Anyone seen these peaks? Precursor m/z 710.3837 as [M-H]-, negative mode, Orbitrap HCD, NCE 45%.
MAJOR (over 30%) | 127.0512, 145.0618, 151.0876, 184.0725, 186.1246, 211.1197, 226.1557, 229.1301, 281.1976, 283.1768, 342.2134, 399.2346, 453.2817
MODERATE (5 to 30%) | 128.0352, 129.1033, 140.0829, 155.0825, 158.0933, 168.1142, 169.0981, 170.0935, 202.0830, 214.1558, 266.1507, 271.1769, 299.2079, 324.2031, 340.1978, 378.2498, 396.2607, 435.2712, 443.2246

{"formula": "C31H53N9O10", "groups": "carboxylic acid, amide, primary amine, pyrrolidine", "name": "Gplgiagq", "smiles": "C(=O)(NC(CC(C)C)C(=O)NCC(=O)NC(C(=O)NC(C)C(=O)NCC(=O)NC(CCC(N)=O)C(=O)O)C(C)CC)C1CCCN1C(=O)CN"}
